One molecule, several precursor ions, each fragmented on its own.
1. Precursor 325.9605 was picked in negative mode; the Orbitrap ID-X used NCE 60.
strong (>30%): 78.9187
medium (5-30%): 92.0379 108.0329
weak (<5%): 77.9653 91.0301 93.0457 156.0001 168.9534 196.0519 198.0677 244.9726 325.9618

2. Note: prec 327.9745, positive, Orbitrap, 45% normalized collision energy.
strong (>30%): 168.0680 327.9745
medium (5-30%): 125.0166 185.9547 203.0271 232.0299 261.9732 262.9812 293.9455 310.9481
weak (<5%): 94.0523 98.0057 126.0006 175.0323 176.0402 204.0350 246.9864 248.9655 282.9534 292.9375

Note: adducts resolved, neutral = 326.9678 from 325.9605 as [M-H]-; 326.9672 from 327.9745 as [M+H]+.
{"formula": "C11H10BrN3O2S", "fragments": "from the [M+H]+ precursor, 310.9481 C11H8BrN2O2S+; 293.9455 C11H7BrN2OS+; 232.0299 C11H8N2O2S+; 203.0271 C10H7N2OS+; 168.0680 C11H8N2+", "smiles": "NS(=O)(=O)c1cnccc1Nc1cccc(Br)c1", "name": "4-(3-bromoanilino)-3-pyridinesulfonamide"}
